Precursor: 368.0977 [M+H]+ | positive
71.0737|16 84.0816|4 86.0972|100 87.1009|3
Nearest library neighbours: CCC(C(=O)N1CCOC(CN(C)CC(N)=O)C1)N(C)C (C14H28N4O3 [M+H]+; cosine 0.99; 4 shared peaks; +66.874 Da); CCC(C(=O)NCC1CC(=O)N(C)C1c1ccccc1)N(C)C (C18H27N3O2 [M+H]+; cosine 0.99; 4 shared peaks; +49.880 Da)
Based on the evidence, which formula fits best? C16H22BrN3O2
Assign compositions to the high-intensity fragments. 86.0972 C5H12N+, 84.0816 C5H10N+, 71.0737 C4H9N+
Output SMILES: CCC(C(=O)N1CCNC(=O)C1c1ccc(Br)cc1)N(C)C
Which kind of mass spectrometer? Bruker timsTOF Pro 2
Collision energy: 60 eV
Collision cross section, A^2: 181.8
